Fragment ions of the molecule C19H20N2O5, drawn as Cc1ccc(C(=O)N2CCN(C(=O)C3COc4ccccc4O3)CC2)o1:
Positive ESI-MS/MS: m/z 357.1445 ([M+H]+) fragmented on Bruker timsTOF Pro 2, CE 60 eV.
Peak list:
74.0169 5
77.0403 13
79.0558 4
81.0350 4
107.0507 6
109.0286 100
135.0449 13
Collision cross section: 260.4
